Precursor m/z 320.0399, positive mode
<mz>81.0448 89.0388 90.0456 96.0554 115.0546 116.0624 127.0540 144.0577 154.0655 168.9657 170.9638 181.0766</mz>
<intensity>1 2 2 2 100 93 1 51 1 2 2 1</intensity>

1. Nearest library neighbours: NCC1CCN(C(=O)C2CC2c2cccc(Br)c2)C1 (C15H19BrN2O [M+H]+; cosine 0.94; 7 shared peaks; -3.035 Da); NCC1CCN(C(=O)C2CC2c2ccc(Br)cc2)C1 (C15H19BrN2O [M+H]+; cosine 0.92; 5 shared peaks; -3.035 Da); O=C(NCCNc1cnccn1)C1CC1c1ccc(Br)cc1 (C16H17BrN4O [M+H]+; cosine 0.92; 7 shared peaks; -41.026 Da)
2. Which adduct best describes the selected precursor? [M+H]+
3. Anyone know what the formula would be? C14H14BrN3O
4. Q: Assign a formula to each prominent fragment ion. 116.0624 C9H8+, 115.0546 C9H7+
5. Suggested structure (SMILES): c1(C2CC2C(=O)Nc2cnn(C)c2)ccc(Br)cc1
6. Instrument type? Bruker timsTOF Pro 2
7. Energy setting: 60 eV
8. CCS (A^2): 179.3
